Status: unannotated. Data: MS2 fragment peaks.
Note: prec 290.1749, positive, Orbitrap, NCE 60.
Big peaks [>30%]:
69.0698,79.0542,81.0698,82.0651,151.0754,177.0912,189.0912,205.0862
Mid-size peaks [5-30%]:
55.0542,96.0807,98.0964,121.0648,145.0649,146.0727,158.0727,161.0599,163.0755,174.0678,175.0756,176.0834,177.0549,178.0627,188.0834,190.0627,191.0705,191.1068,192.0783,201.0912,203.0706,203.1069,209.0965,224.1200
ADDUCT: [M+H]+
FRAGMENTS: 205.0862 C12H13O3+; 82.0651 C5H8N+; 81.0698 C6H9+
FORMULA: C17H23NO3
RDBE: 7
GROUPS: ketone; methoxy; secondary amine; benzene ring; piperidine
SMILES: COc1cc2c(cc1OC)C(=O)C(CC1CCNCC1)C2
